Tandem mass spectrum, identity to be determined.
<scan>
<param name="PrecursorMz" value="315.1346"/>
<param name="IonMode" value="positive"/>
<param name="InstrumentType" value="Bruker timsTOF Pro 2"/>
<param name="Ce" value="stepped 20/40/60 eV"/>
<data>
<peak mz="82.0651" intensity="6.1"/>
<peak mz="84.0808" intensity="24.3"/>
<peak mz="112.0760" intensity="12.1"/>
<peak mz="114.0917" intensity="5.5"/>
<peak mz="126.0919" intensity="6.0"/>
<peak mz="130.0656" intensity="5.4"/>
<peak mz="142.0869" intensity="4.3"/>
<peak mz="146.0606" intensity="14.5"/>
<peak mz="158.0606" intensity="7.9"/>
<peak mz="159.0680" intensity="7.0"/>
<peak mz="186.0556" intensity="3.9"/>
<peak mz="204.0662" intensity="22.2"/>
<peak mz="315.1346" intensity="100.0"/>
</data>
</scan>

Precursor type [M+H]+; M(neutral) = 315.1346 - 1.0073 = 314.1273 Da.
Accurate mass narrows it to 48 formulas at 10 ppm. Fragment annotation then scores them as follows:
C8H20FN6O4P +1.8 ppm, 100%
C17H18N2O4 +2.1 ppm, 100%
C8H23N6O3PS -5.3 ppm, 94%
C11H19N6O3P +5.4 ppm, 97%
C10H15FN8O3 +7.0 ppm, 100%
Result: C17H18N2O4 (+2.1 ppm, RDBE 10). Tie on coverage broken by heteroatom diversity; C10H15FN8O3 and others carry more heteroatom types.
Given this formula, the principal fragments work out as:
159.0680 C10H9NO+, loss of C7H10NO3
158.0606 C10H8NO+, loss of C7H11NO3
146.0606 C9H8NO+, loss of C8H11NO3
112.0760 C6H10NO+, loss of C11H9NO3
84.0808 C5H10N+, loss of C12H9NO4; tetrahydropyridinium (piperidine type)
Product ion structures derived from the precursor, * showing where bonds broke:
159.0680 *Cn1ccc(=O)c2ccccc21
158.0606 *Cn1ccc(=O)c2ccccc21
146.0606 *n1ccc(=O)c2ccccc21
84.0808 *C1CCCCN1*
Note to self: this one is O=C(O)C1CCCCN1C(=O)Cn1ccc(=O)c2ccccc21, C17H18N2O4.
